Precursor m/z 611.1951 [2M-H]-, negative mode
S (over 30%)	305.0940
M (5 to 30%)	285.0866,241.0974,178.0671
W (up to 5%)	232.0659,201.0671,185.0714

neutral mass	306.1016
formula	C15H15FN2O4
fragments	305.0940 C15H14FN2O4-; 241.0974 C14H13N2O2-; 201.0671 C11H9N2O2-; 178.0671 C10H9FNO-
smiles	O=C(NC1(C(=O)O)CC1)c1cc(N2CCCC2=O)ccc1F
instrument	Bruker timsTOF Pro 2
collision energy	40 eV
ccs	230.1
